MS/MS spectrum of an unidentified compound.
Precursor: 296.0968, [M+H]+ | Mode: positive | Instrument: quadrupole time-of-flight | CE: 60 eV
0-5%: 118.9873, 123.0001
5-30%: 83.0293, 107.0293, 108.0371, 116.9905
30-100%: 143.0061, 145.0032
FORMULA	C14H15ClFN3O
NAME	N-[(2-chloro-6-fluorophenyl)methyl]-N-[(5-methyl-1,3,4-oxadiazol-2-yl)methyl]cyclopropanamine
SMILES	Cc1nnc(CN(Cc2c(F)cccc2Cl)C2CC2)o1
